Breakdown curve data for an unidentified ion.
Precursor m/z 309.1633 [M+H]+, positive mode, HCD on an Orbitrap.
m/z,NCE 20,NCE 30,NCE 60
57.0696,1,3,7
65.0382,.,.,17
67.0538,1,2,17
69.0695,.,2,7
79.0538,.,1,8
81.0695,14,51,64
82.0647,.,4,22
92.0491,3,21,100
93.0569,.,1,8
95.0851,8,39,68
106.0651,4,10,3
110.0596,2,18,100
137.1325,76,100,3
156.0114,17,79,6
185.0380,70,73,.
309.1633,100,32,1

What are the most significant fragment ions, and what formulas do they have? 185.0380 C7H9N2O2S+; 156.0114 C6H6NO2S+; 137.1325 C10H17+; 95.0851 C7H11+; 92.0491 C6H6N+; 82.0647 C5H8N+; 81.0695 C6H9+; 67.0538 C5H7+. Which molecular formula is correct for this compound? C16H24N2O2S. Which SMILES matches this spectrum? CC1(C)CC2CC(C)(CN2S(=O)(=O)c2cccc(N)c2)C1.
